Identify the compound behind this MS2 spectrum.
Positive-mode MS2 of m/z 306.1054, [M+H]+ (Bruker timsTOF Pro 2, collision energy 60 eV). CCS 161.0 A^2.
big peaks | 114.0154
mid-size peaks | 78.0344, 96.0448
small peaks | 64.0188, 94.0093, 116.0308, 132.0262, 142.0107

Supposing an [M+H]+ ion, M works out to 306.1054 - 1.0073 = 305.0981 Da.
formula_candidates=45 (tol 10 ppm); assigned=C15H13F2N3O2; error=+1.8 ppm; rdbe=10
Identify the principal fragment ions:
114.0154 C5H2F2N+, loss of C10H12N2O2
96.0448 C5H6NO+, loss of C10H8F2N2O
The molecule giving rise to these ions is O=C(c1ncc(F)cc1F)N1CCC(Oc2ccccn2)C1 (C15H13F2N3O2).
